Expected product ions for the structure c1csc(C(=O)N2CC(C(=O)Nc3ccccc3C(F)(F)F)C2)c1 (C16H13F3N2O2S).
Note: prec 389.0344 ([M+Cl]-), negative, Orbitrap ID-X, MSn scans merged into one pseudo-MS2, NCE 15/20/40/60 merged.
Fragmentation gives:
big peaks, > 30 %	41.0029,71.0135,82.9956,180.0115,353.0557
mid-size peaks, 5–30 %	41.9982,160.0371,214.0475
small peaks, ≤ 5 %	82.0295,126.0015,166.0324
